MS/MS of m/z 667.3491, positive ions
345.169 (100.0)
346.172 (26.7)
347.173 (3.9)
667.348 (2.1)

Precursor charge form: [2M+Na]+
Neutral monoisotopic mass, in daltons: 322.1794
MolecularFormula: C19H22N4O
Interpreted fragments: 345.169 C19H22N4NaO+
Which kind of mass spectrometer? Bruker timsTOF Pro 2
Energy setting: 20 eV
CCS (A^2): 260.0
